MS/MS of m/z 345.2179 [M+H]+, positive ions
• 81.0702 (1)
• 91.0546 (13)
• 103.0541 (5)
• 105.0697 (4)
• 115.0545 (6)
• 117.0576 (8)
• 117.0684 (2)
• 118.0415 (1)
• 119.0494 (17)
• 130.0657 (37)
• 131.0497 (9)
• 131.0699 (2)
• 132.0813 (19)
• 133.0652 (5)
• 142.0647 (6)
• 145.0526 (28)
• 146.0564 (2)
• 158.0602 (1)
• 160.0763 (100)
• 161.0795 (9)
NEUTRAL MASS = 344.2100
FORMULA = C20H28N2O3
FRAGMENTS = 160.0763 C10H10NO+; 145.0526 C9H7NO+; 130.0657 C9H8N+
SMILES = CCC1(CC)C(NC(=O)CN2CCc3ccccc3C2=O)CC1OC
NAME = N-(2,2-diethyl-3-methoxycyclobutyl)-2-(1-oxo-1,2,3,4-tetrahydroisoquinolin-2-yl)acetamide
INSTRUMENT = Bruker timsTOF Pro 2
COLLISION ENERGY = 60 eV
CCS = 265.0
